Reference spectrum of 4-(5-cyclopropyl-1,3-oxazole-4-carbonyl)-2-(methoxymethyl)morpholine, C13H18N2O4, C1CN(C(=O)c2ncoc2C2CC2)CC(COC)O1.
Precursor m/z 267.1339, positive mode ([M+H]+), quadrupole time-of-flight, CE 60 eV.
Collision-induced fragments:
ion 80.0507: 100
ion 108.0448: 93
ion 78.0354: 38
ion 69.0350: 32
ion 136.0399: 12
ion 94.0300: 10
ion 107.0606: 8
ion 81.0333: 7
